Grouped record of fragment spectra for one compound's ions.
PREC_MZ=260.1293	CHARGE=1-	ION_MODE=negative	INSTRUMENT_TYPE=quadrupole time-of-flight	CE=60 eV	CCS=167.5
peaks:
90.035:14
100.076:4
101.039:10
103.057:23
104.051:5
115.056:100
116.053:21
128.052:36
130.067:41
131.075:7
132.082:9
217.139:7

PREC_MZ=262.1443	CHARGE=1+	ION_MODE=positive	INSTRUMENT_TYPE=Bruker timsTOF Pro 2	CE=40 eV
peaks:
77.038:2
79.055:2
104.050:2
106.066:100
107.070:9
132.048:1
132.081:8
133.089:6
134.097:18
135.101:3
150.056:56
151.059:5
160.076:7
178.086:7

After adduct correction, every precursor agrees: 261.1366 from 260.1293 as [M-H]-, 261.1370 from 262.1443 as [M+H]+.
FORMULA: C15H19NO3
FRAGMENTS: from the [M-H]- precursor, 130.067 C9H8N-; 128.052 C9H6N-; 116.053 C8H6N-; 115.056 C9H7-; 103.057 C8H7-
SMILES: CCC(C)C(=O)N1CCCc2c(C(=O)O)cccc21
